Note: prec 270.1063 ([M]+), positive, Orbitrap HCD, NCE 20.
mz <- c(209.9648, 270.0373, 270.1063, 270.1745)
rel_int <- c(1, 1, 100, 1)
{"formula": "C15H16N3S+"}
